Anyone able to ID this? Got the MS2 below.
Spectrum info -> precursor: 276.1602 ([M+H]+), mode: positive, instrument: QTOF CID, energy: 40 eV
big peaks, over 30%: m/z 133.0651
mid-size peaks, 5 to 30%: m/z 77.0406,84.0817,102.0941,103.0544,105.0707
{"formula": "C16H21NO3", "smiles": "O=C(CC1CCOc2ccccc21)N1CCCC1CO", "name": "2-(3,4-dihydro-2H-1-benzopyran-4-yl)-1-[2-(hydroxymethyl)pyrrolidin-1-yl]ethan-1-one"}
